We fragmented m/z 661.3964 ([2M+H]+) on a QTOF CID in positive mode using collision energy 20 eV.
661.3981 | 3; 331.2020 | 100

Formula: C19H26N2O3
Fragments: 331.2020 C19H27N2O3+
